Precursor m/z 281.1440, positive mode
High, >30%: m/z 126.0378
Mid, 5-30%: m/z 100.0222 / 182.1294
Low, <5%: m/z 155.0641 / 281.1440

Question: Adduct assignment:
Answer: [M+H]+
Question: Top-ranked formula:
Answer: C13H20N4OS
Question: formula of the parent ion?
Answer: C13H21N4OS+
Question: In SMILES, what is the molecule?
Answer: Cc1csc(C(C)NCc2nc(C(C)(C)C)no2)n1
Question: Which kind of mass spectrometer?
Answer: Bruker timsTOF Pro 2
Question: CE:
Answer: 20 eV
Question: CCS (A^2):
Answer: 164.2
